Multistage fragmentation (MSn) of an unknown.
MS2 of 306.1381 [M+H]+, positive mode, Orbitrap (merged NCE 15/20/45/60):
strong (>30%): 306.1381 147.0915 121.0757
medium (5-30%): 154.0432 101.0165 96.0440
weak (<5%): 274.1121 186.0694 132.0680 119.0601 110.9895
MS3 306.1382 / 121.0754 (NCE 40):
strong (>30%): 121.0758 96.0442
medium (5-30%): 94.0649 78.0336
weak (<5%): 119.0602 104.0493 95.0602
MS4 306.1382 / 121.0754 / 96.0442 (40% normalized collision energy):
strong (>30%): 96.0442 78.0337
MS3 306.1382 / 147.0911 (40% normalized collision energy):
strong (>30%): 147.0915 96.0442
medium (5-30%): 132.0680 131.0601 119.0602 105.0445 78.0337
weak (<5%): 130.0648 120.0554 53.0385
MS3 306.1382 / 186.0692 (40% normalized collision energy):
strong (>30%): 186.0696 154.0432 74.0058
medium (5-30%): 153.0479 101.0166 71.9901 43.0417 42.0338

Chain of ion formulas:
C14H20N5OS+, minus C7H11N3OS gives C7H9N2+
C14H20N5OS+, minus C5H9N3OS gives C9H11N2+
C14H20N5OS+, minus C7H8N2 gives C7H12N3OS+
- What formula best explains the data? C14H19N5OS
- Compound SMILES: c1(N2CCN(c3ccccn3)CC2)nc(CCOC)ns1
